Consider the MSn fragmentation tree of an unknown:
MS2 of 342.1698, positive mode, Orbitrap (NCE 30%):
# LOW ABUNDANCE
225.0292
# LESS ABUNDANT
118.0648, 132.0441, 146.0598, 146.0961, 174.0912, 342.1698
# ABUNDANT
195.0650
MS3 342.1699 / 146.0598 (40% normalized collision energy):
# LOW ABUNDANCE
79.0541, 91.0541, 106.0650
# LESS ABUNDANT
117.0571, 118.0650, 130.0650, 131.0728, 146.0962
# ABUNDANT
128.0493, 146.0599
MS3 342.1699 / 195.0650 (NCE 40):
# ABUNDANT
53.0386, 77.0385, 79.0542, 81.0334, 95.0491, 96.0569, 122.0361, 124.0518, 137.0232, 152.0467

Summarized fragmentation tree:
C20H24NO4+, minus C11H16O3 gives C9H8NO+
C20H24NO4+, minus C10H13N gives C10H11O4+
ADDUCT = [M+H]+
FORMULA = C20H23NO4
SMILES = COc1cc(C(=O)N2c3ccccc3CCC2C)cc(OC)c1OC
